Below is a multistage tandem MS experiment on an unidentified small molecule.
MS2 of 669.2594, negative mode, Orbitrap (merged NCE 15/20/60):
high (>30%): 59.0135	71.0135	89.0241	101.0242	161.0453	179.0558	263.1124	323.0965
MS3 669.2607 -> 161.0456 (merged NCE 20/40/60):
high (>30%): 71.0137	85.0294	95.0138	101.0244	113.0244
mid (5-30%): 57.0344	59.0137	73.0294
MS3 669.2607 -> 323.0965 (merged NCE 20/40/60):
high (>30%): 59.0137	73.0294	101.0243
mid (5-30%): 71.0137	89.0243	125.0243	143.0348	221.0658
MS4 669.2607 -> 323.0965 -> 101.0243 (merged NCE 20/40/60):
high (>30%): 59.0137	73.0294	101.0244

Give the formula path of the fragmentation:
C28H45O18- -(C22H36O13)-> C6H9O5-
C28H45O18- -(C16H26O8)-> C12H19O10- -(C8H14O7)-> C4H5O3-
{"adduct": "[M+HCOO]-", "formula": "C27H44O16", "class": "Lipids and lipid-like molecules > Prenol lipids > Terpene glycosides", "np_class": "Terpenoids / Monoterpenoids / Iridoids monoterpenoids", "smiles": "C1(O)C(CO)OC(OCC2OC(OCC3=COC(OC(=O)CC(C)C)C4C3CC(O)C4CO)C(O)C(O)C2O)C(O)C1O", "name": "Kanokoside D", "main_genus": "Valeriana"}
